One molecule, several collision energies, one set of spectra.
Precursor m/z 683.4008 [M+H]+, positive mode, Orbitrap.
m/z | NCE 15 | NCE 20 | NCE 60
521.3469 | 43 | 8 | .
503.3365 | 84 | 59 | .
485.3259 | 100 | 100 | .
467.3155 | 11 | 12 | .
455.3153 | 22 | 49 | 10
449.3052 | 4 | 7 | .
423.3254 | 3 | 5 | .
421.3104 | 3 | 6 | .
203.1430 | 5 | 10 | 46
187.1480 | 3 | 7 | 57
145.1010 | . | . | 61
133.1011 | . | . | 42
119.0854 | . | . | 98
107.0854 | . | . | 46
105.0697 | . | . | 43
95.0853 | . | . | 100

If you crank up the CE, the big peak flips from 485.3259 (C30H45O5+) to 95.0853 (C7H11+).
Q: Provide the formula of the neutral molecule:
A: C36H58O12
Q: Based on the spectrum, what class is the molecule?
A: Lipids and lipid-like molecules > Steroids and steroid derivatives
Q: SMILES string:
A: C12=CCC3C4(C)CC(O)C(OC5OC(CO)C(O)C(O)C5O)C(CO)(CO)C4CCC3(C)C1(C)CC(O)C1(C(=O)O)CCC(C)(C)CC21
